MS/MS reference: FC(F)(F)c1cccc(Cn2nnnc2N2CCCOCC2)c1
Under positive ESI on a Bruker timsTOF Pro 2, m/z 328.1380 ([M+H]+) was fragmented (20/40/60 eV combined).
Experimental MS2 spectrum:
109.045 ... 20
119.030 ... 4
127.087 ... 6
139.036 ... 3
159.042 ... 100
284.112 ... 3
285.122 ... 5
300.109 ... 10
328.139 ... 47
CCS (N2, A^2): 169.0
